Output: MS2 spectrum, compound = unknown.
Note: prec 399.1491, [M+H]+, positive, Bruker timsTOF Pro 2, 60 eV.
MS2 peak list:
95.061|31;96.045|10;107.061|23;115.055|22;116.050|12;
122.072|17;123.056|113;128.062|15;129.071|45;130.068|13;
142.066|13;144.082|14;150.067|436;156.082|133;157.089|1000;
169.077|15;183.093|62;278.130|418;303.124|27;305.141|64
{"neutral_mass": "398.1413", "fragments": "305.141 C18H17N4O+, 278.130 C17H16N3O+, 157.089 C11H11N+, 156.082 C11H10N+, 150.067 C7H8N3O+, 123.056 C6H7N2O+, 95.061 C5H7N2+", "formula": "C20H22N4O3S", "rdbe": "12", "smiles": "CCS(=O)(=O)N1CCc2c(ncn(Cc3cc(C)nc4ccccc34)c2=O)C1"}
